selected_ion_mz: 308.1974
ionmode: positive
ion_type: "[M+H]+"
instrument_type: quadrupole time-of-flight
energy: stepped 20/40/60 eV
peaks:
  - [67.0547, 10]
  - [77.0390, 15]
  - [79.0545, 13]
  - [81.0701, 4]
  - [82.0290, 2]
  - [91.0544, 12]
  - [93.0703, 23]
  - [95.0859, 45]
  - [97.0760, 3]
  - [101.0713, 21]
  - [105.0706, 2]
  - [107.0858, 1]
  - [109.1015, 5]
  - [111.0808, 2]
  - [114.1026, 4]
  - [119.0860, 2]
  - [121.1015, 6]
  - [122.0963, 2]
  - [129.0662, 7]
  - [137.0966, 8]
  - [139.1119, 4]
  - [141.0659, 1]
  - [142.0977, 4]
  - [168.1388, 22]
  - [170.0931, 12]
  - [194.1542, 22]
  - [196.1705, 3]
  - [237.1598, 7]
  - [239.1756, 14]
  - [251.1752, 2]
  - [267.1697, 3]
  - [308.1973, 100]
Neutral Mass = 307.1896
Precursor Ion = C16H26N3O3+
Fragments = 194.1542 C12H20NO+, 168.1388 C10H18NO+, 101.0713 C4H9N2O+, 95.0859 C7H11+, 93.0703 C7H9+, 91.0544 C7H7+, 79.0545 C6H7+, 77.0390 C6H5+
Formula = C16H25N3O3
Rdbe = 6
Groups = tertiary amine
Smiles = Cc1noc(COC2CN(C3CCCC34CCOCC4)C2)n1
